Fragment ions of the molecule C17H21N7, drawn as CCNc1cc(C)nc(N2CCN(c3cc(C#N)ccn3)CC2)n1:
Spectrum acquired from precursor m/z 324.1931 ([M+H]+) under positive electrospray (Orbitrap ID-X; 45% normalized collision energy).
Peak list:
(146.0712, 43),(151.0978, 4),(172.0869, 10),(179.1291, 100),(205.1450, 3),(324.1927, 13)
